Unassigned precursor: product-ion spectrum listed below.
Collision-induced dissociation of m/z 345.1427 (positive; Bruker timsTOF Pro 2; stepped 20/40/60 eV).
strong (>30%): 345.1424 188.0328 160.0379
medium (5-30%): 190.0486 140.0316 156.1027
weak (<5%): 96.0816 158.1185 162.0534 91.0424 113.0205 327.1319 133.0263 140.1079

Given [M+H]+, one obtains M = 345.1427 - 1.0073 = 344.1354 Da.
Accurate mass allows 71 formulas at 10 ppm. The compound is C16H19F3N2O3 (+1.9 ppm, 7 rings plus double bonds).
Top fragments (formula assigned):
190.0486 C8H7F3NO+, loss of C8H13NO2
188.0328 C8H5F3NO+, loss of C8H15NO2
160.0379 C7H5F3N+, loss of C9H15NO3
156.1027 C8H14NO2+, loss of C8H6F3NO
96.0816 C6H10N+, loss of C10H10F3NO3
Verdict: Cc1ncc(C(F)(F)F)cc1C(=O)N1CCCC(CC(=O)O)CC1 (formula C16H19F3N2O3).
